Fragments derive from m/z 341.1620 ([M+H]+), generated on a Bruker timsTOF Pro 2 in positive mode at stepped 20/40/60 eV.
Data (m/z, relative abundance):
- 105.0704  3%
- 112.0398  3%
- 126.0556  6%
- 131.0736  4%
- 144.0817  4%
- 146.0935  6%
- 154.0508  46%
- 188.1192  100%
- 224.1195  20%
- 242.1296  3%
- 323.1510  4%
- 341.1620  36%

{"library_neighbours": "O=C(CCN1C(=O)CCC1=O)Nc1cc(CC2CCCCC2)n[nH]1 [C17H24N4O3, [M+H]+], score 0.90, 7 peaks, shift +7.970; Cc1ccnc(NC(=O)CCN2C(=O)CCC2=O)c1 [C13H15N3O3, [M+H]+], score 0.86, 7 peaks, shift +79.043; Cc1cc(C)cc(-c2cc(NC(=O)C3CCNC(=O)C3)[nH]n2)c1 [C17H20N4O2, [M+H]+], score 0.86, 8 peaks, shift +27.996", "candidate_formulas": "C15H27ClF2N2S (-1.3 ppm), C12H22F2N4O5 (-3.2 ppm), C18H20N4O3 (+3.5 ppm), C15H21F5N2O (-7.9 ppm); 49 CHNOPSFCl formulas within 10 ppm", "formula": "C18H20N4O3", "fragments": "224.1195 C14H14N3+; 188.1192 C11H14N3+; 154.0508 C7H8NO3+", "groups": "amide, imide, benzene ring, pyrazole", "smiles": "C1CC(=O)N(CCC(=O)Nc2cc(-c3cc(C)cc(C)c3)n[nH]2)C1=O"}
